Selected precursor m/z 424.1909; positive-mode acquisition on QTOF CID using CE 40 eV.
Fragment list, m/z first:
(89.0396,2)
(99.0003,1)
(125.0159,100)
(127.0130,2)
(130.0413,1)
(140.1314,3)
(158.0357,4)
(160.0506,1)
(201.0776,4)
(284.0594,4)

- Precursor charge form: [M+H]+
- Molecular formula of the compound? C23H26ClN5O
- Enter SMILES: CC(C)CC1CN(Cc2ccc(Cl)cc2)CCN1C(=O)c1cnc2nccnc2c1
